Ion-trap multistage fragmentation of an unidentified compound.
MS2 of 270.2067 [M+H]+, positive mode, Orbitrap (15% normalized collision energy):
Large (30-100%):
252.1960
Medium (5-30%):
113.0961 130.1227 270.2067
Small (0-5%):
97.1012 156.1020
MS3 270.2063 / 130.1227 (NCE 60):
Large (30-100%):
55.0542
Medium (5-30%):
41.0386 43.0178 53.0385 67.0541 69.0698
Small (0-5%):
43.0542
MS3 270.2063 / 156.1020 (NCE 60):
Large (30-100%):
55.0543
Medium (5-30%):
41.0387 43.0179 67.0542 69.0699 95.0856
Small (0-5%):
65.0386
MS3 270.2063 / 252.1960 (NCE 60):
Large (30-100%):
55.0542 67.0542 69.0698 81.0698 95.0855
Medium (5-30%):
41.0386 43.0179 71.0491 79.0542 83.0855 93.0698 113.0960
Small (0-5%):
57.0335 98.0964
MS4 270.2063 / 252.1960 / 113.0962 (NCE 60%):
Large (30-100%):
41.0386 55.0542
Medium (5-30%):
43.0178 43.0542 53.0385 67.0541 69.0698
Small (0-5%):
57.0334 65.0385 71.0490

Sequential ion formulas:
C15H28NO3+, minus C8H12O2 gives C7H16NO+
C15H28NO3+, minus C7H14O gives C8H14NO2+
C15H28NO3+, minus H2O gives C15H26NO2+, minus C8H13NO gives C7H13O+
1. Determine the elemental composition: C15H27NO3
2. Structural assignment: CC(NC(=O)CC1(O)CCCCC1)C1CCOCC1
